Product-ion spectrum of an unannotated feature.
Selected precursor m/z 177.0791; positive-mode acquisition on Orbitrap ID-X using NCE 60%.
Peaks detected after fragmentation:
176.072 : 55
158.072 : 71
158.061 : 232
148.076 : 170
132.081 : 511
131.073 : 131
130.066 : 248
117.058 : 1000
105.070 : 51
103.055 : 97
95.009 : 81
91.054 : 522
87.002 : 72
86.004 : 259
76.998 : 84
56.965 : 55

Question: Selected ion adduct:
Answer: [M]+
Question: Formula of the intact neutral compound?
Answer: C10H11NO2
Question: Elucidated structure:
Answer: CN1CCc2cc(C(=O)O)ccc21
